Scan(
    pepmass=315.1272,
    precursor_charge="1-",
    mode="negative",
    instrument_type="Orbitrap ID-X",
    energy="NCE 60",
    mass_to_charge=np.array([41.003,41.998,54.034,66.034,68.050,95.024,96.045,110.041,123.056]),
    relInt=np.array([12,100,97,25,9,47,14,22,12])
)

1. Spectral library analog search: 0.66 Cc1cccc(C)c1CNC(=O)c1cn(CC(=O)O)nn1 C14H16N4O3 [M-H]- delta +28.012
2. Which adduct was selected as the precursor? [M-H]-
3. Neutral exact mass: 316.1347
4. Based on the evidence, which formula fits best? C13H18F2N4O3
5. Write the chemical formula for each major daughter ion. 95.024 C4H3N2O-, 54.034 C3H4N-, 41.998 CNO-
6. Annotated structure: CC(NC(=O)c1cn(CC(=O)O)nn1)C1CCC(F)(F)CC1
